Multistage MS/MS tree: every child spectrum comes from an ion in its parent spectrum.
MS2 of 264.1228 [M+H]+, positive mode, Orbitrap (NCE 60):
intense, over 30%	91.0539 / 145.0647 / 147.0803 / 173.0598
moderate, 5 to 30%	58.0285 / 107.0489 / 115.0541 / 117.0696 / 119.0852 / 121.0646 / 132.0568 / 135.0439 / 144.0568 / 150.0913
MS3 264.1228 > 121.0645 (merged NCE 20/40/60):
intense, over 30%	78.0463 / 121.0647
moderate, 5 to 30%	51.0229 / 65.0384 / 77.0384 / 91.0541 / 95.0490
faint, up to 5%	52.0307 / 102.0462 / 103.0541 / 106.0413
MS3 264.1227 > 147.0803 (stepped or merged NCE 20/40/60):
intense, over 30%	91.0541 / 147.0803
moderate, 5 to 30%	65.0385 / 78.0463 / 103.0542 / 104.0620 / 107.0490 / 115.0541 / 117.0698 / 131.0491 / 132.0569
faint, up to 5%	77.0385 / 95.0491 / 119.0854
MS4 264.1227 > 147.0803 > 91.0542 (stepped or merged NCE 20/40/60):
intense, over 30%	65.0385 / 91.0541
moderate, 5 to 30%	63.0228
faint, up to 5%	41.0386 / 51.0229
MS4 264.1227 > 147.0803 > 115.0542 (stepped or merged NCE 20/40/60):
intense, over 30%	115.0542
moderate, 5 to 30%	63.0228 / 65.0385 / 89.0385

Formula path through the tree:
C14H18NO4+ -(C6H9NO3)-> C8H9O+
C14H18NO4+ -(C4H7NO3)-> C10H11O+ -(C3H4O)-> C7H7+
C14H18NO4+ -(C4H7NO3)-> C10H11O+ -(CH4O)-> C9H7+
Q: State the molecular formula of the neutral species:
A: C14H17NO4
Q: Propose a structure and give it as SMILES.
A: COc1ccc(C2C(C(=O)O)CCC(=O)N2C)cc1
Q: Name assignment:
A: 2-(4-methoxyphenyl)-1-methyl-6-oxopiperidine-3-carboxylic acid
